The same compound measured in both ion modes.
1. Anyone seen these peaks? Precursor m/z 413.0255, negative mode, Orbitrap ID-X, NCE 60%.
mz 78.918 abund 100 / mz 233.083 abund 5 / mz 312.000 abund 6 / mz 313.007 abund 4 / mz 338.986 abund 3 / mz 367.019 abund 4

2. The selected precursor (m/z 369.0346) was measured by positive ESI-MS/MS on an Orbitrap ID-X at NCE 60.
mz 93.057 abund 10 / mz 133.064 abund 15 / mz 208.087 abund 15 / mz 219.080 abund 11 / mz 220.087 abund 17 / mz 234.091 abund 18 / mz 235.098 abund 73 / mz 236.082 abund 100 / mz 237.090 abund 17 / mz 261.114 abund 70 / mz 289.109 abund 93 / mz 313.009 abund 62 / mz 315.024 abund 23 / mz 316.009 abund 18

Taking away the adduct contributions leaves 368.0273 from 413.0255 as [M+HCOO]-, 368.0273 from 369.0346 as [M+H]+.
Suggest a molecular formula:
C17H13BrN4O
Fragment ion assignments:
from the [M+H]+ precursor, 315.024 C14H12BrN4+; 313.009 C14H10BrN4+; 289.109 C17H13N4O+; 261.114 C16H13N4+; 235.098 C14H11N4+
Origin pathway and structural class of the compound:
Alkaloids > Anthranilic acid alkaloids > Acridone alkaloids
Suggested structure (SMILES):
C=CC(=O)Nc1ccc2ncnc(Nc3cccc(Br)c3)c2c1
Taxa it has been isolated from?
Homo sapiens
